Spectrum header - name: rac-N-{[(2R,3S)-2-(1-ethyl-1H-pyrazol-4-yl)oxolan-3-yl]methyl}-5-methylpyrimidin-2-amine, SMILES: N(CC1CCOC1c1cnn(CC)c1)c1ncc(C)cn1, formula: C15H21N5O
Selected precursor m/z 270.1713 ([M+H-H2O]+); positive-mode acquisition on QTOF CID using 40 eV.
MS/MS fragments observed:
mz,intensity
78.035,131
80.051,132
94.066,43
95.062,22
104.051,21
107.061,528
119.061,45
121.077,726
123.093,50
132.069,29
147.092,90
150.104,999
Collision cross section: 166.7
